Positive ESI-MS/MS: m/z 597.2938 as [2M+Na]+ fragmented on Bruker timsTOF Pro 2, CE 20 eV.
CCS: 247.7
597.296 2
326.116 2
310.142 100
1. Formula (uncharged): C17H21NO3
